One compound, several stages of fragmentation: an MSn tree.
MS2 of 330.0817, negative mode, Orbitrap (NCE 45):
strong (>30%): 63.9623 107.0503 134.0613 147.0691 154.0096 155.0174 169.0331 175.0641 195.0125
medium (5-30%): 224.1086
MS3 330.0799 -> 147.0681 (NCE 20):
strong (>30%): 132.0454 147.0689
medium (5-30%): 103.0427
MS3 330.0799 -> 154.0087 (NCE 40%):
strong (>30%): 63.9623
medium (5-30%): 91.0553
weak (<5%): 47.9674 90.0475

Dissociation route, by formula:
C17H16NO4S- -(C8H7O3S)-> C9H9NO-
C17H16NO4S- -(C10H10NO2)-> C7H6O2S-
ADDUCT: [M-H]-
FORMULA: C17H17NO4S
SMILES: CC(=O)Nc1ccc(C(=O)CS(=O)(=O)c2ccc(C)cc2)cc1
